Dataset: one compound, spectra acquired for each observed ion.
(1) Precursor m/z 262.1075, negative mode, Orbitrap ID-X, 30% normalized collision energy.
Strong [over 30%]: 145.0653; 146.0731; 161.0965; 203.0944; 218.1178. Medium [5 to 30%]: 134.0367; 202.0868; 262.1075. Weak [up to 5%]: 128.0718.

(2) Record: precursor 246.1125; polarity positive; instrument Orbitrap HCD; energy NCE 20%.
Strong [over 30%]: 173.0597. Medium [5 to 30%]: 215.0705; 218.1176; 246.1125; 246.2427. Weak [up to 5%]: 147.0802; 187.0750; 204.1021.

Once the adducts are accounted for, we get 263.1148 from 262.1075 as [M-H]-, 263.1158 from 246.1125 as [M+H-H2O]+.
From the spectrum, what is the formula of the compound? C14H17NO4
Peak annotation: from the [M+H-H2O]+ precursor, 218.1176 C13H16NO2+; 215.0705 C13H11O3+; 204.1021 C12H14NO2+; 173.0597 C11H9O2+; 147.0802 C10H11O+
SMILES: COc1ccc(C2C(C(=O)O)CCC(=O)N2C)cc1
